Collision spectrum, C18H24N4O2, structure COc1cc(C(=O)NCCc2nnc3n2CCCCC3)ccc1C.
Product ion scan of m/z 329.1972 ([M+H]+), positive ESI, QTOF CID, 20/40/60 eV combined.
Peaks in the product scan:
s (over 30%):
329.198 [C18H25N4O2+],164.119 [C9H14N3+],149.060 [C9H9O2+]
m (5 to 30%):
122.072 [C6H8N3+],121.065 [C8H9O+],109.064 [C7H9O+],108.056 [C5H6N3+],91.054 [C7H7+],77.039 [C6H5+]
w (up to 5%):
311.187 [C18H23N4O+],106.042 [C5H4N3+]
